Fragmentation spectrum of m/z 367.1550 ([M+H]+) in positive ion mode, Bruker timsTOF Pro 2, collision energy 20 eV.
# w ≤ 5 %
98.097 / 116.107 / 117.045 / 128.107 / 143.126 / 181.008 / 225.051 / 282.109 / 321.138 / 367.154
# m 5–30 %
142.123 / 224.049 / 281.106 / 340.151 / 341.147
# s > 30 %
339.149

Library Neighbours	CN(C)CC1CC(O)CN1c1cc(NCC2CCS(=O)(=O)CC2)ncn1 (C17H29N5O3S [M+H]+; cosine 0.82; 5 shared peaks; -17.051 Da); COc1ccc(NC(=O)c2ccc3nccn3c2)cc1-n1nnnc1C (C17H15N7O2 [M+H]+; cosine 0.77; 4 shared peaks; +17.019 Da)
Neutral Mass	366.1474
Candidate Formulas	C15H22N6O3S (+0.9 ppm), C10H23ClN10OS (+3.2 ppm), C17H26Cl2F2N2 (+9.9 ppm); 91 CHNOPSFCl formulas within 10 ppm
Formula	C15H22N6O3S
Groups	tertiary amine, sulfonamide, benzene ring, morpholine
Smiles	CC1CN(CCNS(=O)(=O)c2cccc(-n3cnnn3)c2)CC(C)O1
